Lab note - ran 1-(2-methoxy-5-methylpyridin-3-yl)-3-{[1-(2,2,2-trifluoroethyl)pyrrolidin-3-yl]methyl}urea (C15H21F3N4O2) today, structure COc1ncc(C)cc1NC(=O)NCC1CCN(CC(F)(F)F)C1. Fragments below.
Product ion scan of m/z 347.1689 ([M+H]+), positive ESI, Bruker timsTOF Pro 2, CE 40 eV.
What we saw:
96.069: 30 C5H8N2+ | 110.022: 69 C3H3F3N+ | 112.038: 66 C3H5F3N+ | 124.064: 598 | 137.072: 21 | 138.053: 96 C5H7F3N+ | 139.088: 369 | 150.043: 318 C7H6N2O2+ | 152.070: 21 | 164.069: 603 C7H9F3N+ | 165.067: 818 C8H9N2O2+ | 166.085: 999 C7H11F3N+ | 183.111: 118 C7H14F3N2+ | 209.091: 314 C8H12F3N2O+
